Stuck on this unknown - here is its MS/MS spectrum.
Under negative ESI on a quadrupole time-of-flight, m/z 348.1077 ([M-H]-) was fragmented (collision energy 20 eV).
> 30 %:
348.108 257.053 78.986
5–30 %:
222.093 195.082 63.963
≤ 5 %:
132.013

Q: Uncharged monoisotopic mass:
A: 349.1148
Q: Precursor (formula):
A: C18H19FNO3S-
Q: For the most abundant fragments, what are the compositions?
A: 257.053 C11H12FNO3S-; 222.093 C15H12NO-; 78.986 CH3O2S-
Q: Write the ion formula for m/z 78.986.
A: CH3O2S-
Q: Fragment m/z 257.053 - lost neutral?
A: C7H7
Q: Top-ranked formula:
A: C18H20FNO3S
Q: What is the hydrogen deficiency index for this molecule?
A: 9
Q: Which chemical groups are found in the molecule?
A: amide, benzene ring, aryl fluoride
Q: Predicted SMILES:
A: CS(=O)(=O)CCC(=O)NC(Cc1ccccc1)c1ccccc1F
